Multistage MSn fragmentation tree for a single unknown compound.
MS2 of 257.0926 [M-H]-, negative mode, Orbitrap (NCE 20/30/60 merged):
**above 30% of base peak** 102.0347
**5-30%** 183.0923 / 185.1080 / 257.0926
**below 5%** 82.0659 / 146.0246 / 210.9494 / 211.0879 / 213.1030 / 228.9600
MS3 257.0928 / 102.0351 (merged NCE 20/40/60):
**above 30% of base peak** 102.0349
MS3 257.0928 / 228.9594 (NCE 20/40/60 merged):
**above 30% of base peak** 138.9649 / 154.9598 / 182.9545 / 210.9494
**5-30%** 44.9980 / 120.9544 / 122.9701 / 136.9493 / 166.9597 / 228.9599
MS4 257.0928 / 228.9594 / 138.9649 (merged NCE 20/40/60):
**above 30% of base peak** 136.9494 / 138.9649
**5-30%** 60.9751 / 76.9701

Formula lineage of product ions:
C14H13N2O3-, minus C7H9NO3 gives C7H4N-
Question: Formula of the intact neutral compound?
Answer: C14H14N2O3
Question: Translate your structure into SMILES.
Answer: N#Cc1ccc(C(=O)N2CCCCC2C(=O)O)cc1
